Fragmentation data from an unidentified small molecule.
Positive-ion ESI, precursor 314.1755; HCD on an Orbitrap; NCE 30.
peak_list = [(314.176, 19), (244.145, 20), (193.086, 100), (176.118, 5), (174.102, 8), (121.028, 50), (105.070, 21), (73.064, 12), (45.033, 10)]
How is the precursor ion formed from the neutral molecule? [M+H]+. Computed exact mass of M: 313.1678. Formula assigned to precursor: C19H24NO3+. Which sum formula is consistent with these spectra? C19H23NO3. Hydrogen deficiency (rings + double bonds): 9. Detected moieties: amide; benzene ring. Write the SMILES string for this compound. c1ccccc1CCNC(=O)c1ccc(OCCOCC)cc1.
